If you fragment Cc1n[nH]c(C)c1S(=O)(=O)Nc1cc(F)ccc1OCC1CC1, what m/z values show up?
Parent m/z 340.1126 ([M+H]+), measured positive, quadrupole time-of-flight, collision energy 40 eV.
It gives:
```
95.062[14%]
96.069[100%]
97.077[15%]
98.040[11%]
103.055[10%]
126.035[60%]
127.043[97%]
138.036[29%]
139.043[36%]
140.051[12%]
159.022[44%]
161.038[81%]
```
